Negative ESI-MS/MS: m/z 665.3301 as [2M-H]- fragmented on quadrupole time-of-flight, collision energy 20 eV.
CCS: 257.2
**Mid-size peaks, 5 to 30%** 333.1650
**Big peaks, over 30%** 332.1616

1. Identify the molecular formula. C17H23N3O4
